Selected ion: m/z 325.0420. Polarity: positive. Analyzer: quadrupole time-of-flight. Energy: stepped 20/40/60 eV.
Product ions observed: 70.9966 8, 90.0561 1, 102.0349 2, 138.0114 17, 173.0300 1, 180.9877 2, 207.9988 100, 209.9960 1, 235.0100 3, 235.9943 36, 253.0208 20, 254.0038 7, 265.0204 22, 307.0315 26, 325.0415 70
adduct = [M+H]+
formula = C14H13ClN2O3S
smiles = c1cccc(-c2nc(CC(=O)NCCC(=O)O)cs2)c1Cl
